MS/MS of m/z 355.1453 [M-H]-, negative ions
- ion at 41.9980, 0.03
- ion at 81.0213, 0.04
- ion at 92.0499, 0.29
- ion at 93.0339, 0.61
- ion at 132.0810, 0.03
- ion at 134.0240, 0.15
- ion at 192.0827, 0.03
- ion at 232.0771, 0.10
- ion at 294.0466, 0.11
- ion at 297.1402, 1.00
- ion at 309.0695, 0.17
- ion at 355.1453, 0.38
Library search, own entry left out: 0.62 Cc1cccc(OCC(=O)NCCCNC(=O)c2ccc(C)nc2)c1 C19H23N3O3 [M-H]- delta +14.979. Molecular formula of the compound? C20H21FN2O3. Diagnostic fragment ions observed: 41.9980 = cyanate. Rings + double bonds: 11. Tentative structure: O=C(COc1ccccc1)NCC1CC(=O)N(Cc2ccc(F)cc2)C1. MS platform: Orbitrap ID-X. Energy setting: stepped or merged NCE 20/30/60.
